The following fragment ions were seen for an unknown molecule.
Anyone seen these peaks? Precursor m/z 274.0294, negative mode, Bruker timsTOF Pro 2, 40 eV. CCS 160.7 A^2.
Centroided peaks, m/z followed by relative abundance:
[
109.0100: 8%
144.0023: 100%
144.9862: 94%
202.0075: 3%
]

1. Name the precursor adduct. [M-H]-
2. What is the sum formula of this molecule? C11H11ClFNO4
3. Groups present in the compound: carboxylic acid; amide; benzene ring; aryl fluoride; aryl chloride
4. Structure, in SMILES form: C(CC(=O)O)NC(=O)COc1ccc(F)c(Cl)c1
5. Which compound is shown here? 3-[2-(3-chloro-4-fluorophenoxy)acetamido]propanoic acid
